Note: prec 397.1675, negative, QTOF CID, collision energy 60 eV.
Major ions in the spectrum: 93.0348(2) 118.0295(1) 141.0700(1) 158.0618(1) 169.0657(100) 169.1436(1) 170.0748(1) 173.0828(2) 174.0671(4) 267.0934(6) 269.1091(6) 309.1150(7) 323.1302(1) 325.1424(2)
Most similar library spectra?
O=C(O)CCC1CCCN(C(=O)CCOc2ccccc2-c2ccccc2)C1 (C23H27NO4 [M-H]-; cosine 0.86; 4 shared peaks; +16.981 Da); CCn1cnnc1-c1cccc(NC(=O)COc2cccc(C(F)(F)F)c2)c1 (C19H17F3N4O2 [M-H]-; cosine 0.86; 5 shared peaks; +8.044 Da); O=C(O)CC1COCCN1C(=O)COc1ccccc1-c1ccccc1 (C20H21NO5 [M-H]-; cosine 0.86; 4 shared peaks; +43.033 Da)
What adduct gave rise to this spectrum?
[M-H]-
Which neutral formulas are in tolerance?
C17H27F4N2O2P (+0.4 ppm), C24H22N4O2 (+1.3 ppm), C20H31Cl2F3 (-1.8 ppm), C15H29F2N4O2PS (+7.8 ppm); 102 CHNOPSFCl formulas within 10 ppm
Identify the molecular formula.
C24H22N4O2
Major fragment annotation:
169.0657 C12H9O-
Canonical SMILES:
CC(Oc1ccc(-c2ccccc2)cc1)C(=O)Nc1cccc(-c2nncn2C)c1
